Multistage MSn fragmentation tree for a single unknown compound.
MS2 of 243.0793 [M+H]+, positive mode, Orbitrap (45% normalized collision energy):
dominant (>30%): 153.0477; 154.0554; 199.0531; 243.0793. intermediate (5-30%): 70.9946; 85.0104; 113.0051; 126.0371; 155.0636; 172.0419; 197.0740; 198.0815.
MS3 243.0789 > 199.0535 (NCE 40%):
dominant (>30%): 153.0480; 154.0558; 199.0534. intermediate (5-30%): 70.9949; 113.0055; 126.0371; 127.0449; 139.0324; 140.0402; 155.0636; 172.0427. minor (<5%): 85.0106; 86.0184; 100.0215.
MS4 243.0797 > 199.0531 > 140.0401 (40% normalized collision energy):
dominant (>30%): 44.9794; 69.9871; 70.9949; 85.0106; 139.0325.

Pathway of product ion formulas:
C10H15N2O3S+ -(C2H4O)-> C8H11N2O2S+ -(C2H3O2)-> C6H8N2S+
FORMULA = C10H14N2O3S
NAME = 2-[4-methyl-2-(morpholin-4-yl)-1,3-thiazol-5-yl]acetic acid
SMILES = Cc1nc(N2CCOCC2)sc1CC(=O)O
